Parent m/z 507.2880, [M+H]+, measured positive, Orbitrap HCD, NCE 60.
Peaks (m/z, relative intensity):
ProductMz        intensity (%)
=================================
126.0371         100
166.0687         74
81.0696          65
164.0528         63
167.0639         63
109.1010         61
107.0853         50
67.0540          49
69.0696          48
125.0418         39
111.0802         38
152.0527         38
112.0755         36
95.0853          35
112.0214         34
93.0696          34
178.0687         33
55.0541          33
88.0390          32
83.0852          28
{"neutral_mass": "506.2814", "formula": "C27H42N2O5S", "smiles": "CC(=Cc1csc(C)n1)C1CC2OC2(C)CCCC(C)C(O)C(C)C(=O)C(C)(C)C(O)CC(=O)N1", "name": "Ixabepilone"}
